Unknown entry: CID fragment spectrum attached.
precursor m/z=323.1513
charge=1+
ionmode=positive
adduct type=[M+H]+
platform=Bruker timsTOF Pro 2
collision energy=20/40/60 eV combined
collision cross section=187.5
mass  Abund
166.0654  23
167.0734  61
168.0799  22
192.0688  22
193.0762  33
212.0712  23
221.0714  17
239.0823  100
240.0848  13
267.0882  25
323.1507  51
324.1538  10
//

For [M+H]+ the neutral molecule weighs 323.1513 - 1.0073 = 322.1440.
Within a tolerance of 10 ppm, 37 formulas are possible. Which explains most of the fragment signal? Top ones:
C11H23F4N2O2P +2.2 ppm, 51%
C9H20FN8O2P +2.9 ppm, 81%
C18H18N4O2 +3.3 ppm, 87%
C10H19F5N4O2 +3.7 ppm, 56%
C10H22N6O4S +5.3 ppm, 63%
C18H18N4O2 (+3.3 ppm, RDBE 12) gives the best fit to the product ions.
Main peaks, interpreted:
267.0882 C14H11N4O2+, loss of butene (C4H8)
166.0654 C12H8N+, loss of C6H11N3O2
This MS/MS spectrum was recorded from CC(C)(C)n1cc(C=Cc2cc(C(=O)O)c3ccccc3n2)nn1, which has the formula C18H18N4O2.
